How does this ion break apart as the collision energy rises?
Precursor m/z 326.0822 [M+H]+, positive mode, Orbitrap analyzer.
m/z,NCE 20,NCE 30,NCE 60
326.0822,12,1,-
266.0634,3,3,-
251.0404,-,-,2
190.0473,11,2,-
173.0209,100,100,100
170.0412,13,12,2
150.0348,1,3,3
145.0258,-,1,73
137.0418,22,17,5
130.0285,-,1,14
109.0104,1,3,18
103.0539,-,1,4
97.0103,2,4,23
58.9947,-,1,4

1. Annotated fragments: 190.0473 C8H7F3NO+; 173.0209 C8H4F3O+; 170.0412 C8H6F2NO+; 145.0258 C7H4F3+; 137.0418 C8H9S+; 130.0285 C8H4NO+; 109.0104 C6H5S+; 97.0103 C5H5S+
2. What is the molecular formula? C16H14F3NOS
3. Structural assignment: O=C(NCC1(c2cccs2)CC1)c1ccccc1C(F)(F)F
